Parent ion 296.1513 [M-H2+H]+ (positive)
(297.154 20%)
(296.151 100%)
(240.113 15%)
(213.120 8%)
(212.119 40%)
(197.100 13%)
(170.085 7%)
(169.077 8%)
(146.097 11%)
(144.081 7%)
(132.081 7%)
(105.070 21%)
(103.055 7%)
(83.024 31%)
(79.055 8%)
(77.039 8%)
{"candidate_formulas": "C16H19N5O (+2.4 ppm), C13H25F2NO2S (+7.6 ppm), C13H29ClNO2P (-9.3 ppm); 20 CHNOPSFCl formulas within 10 ppm", "formula": "C16H19N5O", "diagnostic_ions": "77.039 = phenyl", "smiles": "Cc1ccc(C)c(-n2ncc(NCc3nc(C)no3)c2C)c1", "name": "1-(2,5-dimethylphenyl)-5-methyl-N-[(3-methyl-1,2,4-oxadiazol-5-yl)methyl]-1H-pyrazol-4-amine", "instrument": "Bruker timsTOF Pro 2", "collision_energy": "stepped 20/40/60 eV", "ccs": "171.2"}
